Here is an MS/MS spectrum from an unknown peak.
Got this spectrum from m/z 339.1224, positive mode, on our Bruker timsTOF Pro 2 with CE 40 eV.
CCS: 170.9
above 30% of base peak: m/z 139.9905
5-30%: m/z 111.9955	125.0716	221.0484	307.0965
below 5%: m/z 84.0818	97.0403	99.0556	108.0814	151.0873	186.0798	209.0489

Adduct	[M+H]+
Formula	C15H19ClN4O3
Groups	amide; methoxy; urea; pyridine; piperidine; aryl chloride
Name	(3aR,7aS)-5-(3-chloropyridine-4-carbonyl)-1-(2-methoxyethyl)-octahydro-1H-imidazo[4,5-c]pyridin-2-one
Smiles	C(COC)N1C(=O)NC2CN(C(=O)c3ccncc3Cl)CCC21
